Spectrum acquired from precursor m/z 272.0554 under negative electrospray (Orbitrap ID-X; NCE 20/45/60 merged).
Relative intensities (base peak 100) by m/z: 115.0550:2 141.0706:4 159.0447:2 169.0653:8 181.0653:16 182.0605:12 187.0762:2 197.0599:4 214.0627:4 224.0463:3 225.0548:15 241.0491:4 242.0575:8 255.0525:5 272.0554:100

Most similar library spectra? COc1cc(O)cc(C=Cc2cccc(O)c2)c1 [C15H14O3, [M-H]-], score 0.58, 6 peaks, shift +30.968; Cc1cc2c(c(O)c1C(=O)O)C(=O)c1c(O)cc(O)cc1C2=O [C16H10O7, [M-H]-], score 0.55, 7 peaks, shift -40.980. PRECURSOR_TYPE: [M-H]-. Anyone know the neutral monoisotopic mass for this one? 273.0637. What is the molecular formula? C14H11NO5. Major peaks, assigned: 255.0525 C14H9NO4-, 242.0575 C14H10O4-, 241.0491 C14H9O4-, 225.0548 C14H9O3-, 214.0627 C13H10O3-, 197.0599 C13H9O2-, 181.0653 C13H9O-, 169.0653 C12H9O-. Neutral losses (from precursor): NO (nitric oxide) to 242.0575. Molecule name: Tolcapone. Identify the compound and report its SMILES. Cc1ccc(C(=O)c2cc(O)c(O)c([N+](=O)[O-])c2)cc1.
